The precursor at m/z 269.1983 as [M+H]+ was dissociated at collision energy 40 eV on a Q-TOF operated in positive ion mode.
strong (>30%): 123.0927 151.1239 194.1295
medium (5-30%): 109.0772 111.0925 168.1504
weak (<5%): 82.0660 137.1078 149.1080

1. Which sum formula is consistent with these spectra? C13H24N4O2
2. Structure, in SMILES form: Cc1nn(C)c(C)c1CCCNC(=O)NCC(C)O
3. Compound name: 3-[(2R)-2-hydroxypropyl]-1-[3-(1,3,5-trimethyl-1H-pyrazol-4-yl)propyl]urea
